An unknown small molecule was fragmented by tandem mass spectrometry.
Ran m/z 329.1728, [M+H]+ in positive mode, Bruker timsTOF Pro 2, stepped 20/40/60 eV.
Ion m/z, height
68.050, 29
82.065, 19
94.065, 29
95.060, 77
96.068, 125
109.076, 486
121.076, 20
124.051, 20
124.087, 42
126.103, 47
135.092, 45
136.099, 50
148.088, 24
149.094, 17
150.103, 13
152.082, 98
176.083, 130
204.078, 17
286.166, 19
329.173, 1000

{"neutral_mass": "328.1648", "precursor_ion": "C16H21N6O2+", "fragments": "176.083 C9H10N3O+; 109.076 C6H9N2+; 96.068 C5H8N2+", "formula": "C16H20N6O2", "groups": "amide; imidazole; pyrazole; pyrimidine", "smiles": "c1(C)c(CC(=O)NCCc2cncn2C)c(C)nc2cc(=O)[nH]n12"}
